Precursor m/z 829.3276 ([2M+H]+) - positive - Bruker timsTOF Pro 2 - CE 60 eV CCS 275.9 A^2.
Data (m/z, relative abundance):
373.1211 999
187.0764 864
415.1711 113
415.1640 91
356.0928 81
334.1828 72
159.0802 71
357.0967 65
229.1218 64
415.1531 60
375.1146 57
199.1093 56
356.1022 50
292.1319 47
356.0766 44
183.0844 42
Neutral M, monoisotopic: 414.1613
So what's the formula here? C22H26N2O4S
Peak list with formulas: 187.0764 C12H11O2+, 159.0802 C11H11O+
What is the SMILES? c1(CNC(=O)C2CC23CCOc2ccc(C(C)C)cc23)cccc(S(N)(=O)=O)c1
